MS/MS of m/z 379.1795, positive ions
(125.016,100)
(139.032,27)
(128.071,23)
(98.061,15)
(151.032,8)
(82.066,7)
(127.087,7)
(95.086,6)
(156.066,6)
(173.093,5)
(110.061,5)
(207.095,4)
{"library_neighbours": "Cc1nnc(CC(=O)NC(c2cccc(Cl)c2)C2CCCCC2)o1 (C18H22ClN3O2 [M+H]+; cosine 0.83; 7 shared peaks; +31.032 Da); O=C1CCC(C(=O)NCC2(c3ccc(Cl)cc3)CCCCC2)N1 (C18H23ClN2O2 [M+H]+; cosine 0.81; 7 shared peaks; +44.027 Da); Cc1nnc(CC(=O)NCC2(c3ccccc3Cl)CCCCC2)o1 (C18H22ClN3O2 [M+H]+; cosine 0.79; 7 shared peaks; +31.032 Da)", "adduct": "[M+H]+", "formula": "C20H27ClN2O3", "precursor_ion": "C20H28ClN2O3+", "diagnostic_ions": "125.016 = chlorobenzyl", "smiles": "O=C(NC(c1cccc(Cl)c1)C1CCCCC1)C1CCC(C(=O)O)NC1", "instrument": "Bruker timsTOF Pro 2", "collision_energy": "40 eV", "ccs": "199.5"}
